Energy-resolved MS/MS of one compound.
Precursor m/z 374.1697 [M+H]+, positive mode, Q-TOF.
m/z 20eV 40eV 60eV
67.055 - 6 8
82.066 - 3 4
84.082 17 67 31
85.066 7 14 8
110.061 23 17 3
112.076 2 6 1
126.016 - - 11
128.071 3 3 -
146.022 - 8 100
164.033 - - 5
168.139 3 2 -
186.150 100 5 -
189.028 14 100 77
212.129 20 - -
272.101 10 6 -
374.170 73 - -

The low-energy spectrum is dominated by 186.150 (C10H20NO2+), the high-energy spectrum by 146.022 (C6H3F3N+).
Question: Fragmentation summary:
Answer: 272.101 C12H13F3N3O+; 212.129 C11H18NO3+; 189.028 C7H4F3N2O+; 186.150 C10H20NO2+; 146.022 C6H3F3N+; 110.061 C6H8NO+; 85.066 C5H9O+; 84.082 C5H10N+
Question: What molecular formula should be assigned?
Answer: C17H22F3N3O3
Question: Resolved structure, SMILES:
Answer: C1(COC2CCN(C(=O)Nc3cc(C(F)(F)F)ccn3)CC2)CCCO1
Question: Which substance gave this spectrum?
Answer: 4-[(oxolan-2-yl)methoxy]-N-[4-(trifluoromethyl)pyridin-2-yl]piperidine-1-carboxamide
